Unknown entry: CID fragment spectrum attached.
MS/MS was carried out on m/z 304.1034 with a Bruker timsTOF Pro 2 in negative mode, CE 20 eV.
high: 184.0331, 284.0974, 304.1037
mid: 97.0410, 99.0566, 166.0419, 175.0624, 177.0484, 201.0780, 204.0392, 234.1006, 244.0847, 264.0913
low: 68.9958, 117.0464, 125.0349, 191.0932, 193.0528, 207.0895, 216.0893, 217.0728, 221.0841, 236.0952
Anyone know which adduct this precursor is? [M-H]-. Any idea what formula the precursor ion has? C11H13F3N5O2-. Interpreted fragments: 284.0974 C11H12F2N5O2-, 264.0913 C11H11FN5O2-, 234.1006 C10H12N5O2-, 184.0331 C7H4F2N3O-, 97.0410 C4H5N2O-. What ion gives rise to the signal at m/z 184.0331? C7H4F2N3O-. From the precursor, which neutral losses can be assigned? FH (hydrogen fluoride) to 284.0974. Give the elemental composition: C11H14F3N5O2. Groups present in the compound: lactam; urea; piperazine; pyrazole; trifluoromethyl. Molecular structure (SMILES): C(F)(F)(F)C(NC(=O)N1CCNC(=O)C1)c1cnn(C)c1.
